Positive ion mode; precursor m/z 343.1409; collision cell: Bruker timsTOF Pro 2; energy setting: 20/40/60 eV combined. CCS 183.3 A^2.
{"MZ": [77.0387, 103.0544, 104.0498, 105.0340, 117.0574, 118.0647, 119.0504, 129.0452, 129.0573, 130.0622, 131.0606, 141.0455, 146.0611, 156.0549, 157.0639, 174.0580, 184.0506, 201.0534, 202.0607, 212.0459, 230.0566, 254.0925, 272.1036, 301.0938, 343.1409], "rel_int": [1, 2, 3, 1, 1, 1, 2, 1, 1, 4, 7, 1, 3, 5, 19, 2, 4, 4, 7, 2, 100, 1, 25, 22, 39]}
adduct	[M+H]+
formula	C17H18N4O4
fragments	301.0938 C14H13N4O4+, 272.1036 C14H14N3O3+, 230.0566 C11H8N3O3+, 202.0607 C10H8N3O2+, 184.0506 C10H6N3O+, 156.0549 C9H6N3+
smiles	CC(OC(=O)c1cc(-c2ccco2)nc2c1cnn2C(C)C)C(N)=O
